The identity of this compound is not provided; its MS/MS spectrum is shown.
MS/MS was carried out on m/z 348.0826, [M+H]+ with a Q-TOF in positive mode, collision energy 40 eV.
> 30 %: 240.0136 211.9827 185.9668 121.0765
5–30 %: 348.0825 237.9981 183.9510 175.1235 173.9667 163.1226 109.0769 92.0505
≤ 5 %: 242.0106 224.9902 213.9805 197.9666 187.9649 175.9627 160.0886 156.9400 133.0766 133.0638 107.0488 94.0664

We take [M+H]+, so the intact neutral weighs 348.0826 - 1.0073 = 347.0753 Da.
Allowing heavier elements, C15H18BrN5 fits at +2.2 ppm (RDBE 9).
Fragment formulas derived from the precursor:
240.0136 C9H11BrN3+, loss of C6H8N2
211.9827 C7H7BrN3+, loss of C8H12N2
185.9668 C5H5BrN3+, loss of C10H14N2
121.0765 C7H9N2+, loss of C8H10BrN3
92.0505 C6H6N+, loss of C9H13BrN4
Fragment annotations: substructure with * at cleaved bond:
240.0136 *CC1CCN(c2ncc(Br)cn2)C1
211.9827 *CCN(C*)c1ncc(Br)cn1
121.0765 *CNc1cccc(C)n1
92.0505 *c1cccc(C)n1
Compound: Cc1cccc(NCC2CCN(c3ncc(Br)cn3)C2)n1; Formula: C15H18BrN5
